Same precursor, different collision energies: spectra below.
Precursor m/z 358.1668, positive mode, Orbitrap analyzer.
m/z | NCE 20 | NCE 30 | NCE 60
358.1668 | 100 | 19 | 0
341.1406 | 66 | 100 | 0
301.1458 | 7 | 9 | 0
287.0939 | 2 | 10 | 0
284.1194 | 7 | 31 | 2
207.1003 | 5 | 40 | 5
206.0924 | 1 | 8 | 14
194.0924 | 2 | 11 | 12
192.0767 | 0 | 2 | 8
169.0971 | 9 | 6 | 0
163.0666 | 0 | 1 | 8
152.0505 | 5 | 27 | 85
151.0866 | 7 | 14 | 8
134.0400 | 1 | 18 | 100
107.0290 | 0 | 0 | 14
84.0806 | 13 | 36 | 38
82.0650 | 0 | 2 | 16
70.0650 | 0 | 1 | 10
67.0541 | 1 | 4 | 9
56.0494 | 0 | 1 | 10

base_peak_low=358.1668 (C18H21FN5O2+); base_peak_high=134.0400 (C8H5FN+)
- What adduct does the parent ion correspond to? [M+H]+
- Fragment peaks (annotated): 341.1406 C18H18FN4O2+; 287.0939 C14H12FN4O2+; 284.1194 C16H15FN3O+; 207.1003 C10H13N3O2+; 206.0924 C10H12N3O2+; 194.0924 C9H12N3O2+; 134.0400 C8H5FN+; 107.0290 C7H4F+
- Candidate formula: C18H20FN5O2
- Can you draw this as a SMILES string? Cn1c(=O)cc(N2CCCC(N)C2)n(Cc2cc(F)ccc2C#N)c1=O
- Substance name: Trelagliptin
